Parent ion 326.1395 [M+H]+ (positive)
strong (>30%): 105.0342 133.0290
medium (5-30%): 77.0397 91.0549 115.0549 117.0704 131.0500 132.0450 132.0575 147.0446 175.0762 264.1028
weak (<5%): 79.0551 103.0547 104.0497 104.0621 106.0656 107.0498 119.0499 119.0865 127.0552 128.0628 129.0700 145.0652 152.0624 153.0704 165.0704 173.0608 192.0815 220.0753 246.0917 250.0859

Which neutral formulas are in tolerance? C12H19N7O2S (+0.4 ppm), C11H21ClFN5O3 (+1.6 ppm), C19H19NO4 (+2.5 ppm), C9H18ClF2N9 (-6.0 ppm), C14H17F2N5O2 (-8.6 ppm); 44 CHNOPSFCl formulas within 10 ppm. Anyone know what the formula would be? C19H19NO4. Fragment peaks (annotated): 175.0762 C11H11O2+, 147.0446 C9H7O2+, 133.0290 C8H5O2+, 132.0450 C8H6NO+, 117.0704 C9H9+, 105.0342 C7H5O+, 91.0549 C7H7+, 77.0397 C6H5+. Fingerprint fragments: 105.0342 = benzoyl; 91.0549 = benzyl/tropylium; 77.0397 = phenyl. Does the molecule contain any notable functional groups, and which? carboxylic acid; amide; benzene ring. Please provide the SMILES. CC1(C)COc2c(C(=O)Nc3cccc(CC(=O)O)c3)cccc21. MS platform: Bruker timsTOF Pro 2. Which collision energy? 60 eV. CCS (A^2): 180.1.
